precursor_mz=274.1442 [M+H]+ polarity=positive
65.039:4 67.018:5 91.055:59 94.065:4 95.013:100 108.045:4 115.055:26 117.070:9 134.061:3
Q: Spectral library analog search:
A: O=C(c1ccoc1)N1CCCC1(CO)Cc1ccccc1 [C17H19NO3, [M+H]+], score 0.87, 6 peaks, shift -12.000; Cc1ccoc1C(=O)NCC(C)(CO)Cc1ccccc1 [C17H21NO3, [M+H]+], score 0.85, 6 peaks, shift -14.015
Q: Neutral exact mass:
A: 273.1365
Q: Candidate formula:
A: C16H19NO3
Q: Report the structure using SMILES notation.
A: COCC(Cc1ccccc1)N(C)C(=O)c1ccoc1
Q: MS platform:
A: Bruker timsTOF Pro 2
Q: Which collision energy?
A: 60 eV
Q: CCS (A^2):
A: 158.1
